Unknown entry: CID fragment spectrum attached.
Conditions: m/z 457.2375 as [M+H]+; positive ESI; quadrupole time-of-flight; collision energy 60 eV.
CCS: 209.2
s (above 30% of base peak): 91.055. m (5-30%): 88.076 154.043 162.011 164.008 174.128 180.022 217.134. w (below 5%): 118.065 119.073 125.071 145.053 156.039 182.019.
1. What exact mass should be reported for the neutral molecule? 456.2292
2. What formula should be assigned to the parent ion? C25H34ClN4O2+
3. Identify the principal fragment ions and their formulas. 174.128 C12H16N+; 162.011 C9H5ClN+; 91.055 C7H7+
4. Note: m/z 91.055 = C7H7+
5. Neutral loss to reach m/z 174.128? C13H18ClN3O2
6. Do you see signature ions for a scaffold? 91.055 = benzyl/tropylium
7. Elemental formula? C25H33ClN4O2
8. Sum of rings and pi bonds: 11
9. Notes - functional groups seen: tertiary amine, urea, benzene ring, piperidine, morpholine, aryl chloride
10. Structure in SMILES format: O=C(NCC(c1ccccc1Cl)N1CCOCC1)NC1CCN(Cc2ccccc2)CC1
